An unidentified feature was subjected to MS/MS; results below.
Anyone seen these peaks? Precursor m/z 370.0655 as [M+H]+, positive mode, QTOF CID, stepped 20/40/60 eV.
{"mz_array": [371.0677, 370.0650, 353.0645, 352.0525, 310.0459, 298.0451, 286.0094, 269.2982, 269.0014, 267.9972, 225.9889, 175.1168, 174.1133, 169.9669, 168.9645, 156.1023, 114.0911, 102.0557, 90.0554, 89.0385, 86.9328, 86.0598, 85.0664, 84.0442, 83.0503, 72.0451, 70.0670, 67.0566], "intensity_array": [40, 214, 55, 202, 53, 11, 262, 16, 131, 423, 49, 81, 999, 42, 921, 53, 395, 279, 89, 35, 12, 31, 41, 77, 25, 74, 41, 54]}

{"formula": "C16H20BrNO4", "smiles": "O=C(O)CCN(C(=O)Cc1ccc(Br)cc1)C1CCOCC1"}
